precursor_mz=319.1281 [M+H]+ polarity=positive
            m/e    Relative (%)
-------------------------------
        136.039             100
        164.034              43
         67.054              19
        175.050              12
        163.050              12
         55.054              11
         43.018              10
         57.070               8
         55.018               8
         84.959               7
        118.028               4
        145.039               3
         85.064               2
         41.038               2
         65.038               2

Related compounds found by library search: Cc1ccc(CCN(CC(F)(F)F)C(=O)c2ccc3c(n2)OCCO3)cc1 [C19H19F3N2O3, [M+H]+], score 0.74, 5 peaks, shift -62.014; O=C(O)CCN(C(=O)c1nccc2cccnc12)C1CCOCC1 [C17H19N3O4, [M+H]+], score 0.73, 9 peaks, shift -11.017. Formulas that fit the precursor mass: C12H22F3O4P (+0.1 ppm), C11H19ClN6O3 (+0.3 ppm), C9H21ClF2N6S (+1.0 ppm), C16H18N2O5 (-2.4 ppm); 24 CHNOPSFCl formulas within 5 ppm. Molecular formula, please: C16H18N2O5. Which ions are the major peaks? 175.050 C9H7N2O2+; 163.050 C8H7N2O2+; 136.039 C7H6NO2+; 67.054 C5H7+; 55.054 C4H7+. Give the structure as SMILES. O=C(O)CCN(C(=O)c1nccc2occc12)C1CCOCC1. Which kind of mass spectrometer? Orbitrap ID-X. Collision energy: 60% (normalized).
